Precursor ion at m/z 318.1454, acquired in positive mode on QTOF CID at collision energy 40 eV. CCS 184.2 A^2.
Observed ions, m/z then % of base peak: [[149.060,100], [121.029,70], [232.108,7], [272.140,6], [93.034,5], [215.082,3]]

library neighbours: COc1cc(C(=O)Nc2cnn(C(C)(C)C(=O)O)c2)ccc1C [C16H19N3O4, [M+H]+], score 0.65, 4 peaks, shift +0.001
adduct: [M+H]+
candidate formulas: C16H19N3O4 (+1.8 ppm), C11H20ClN7O2 (+4.5 ppm), C11H25F2N3OS2 (-8.2 ppm), C11H17F2N7O2 (-9.6 ppm); 41 CHNOPSFCl formulas within 10 ppm
formula: C16H19N3O4
fragments: 272.140 C15H18N3O2+, 232.108 C12H14N3O2+, 149.060 C9H9O2+, 121.029 C7H5O2+, 93.034 C6H5O+
rdbe: 9
smiles: CCOc1ccc(C(=O)Nc2cnn(C(C)(C)C(=O)O)c2)cc1
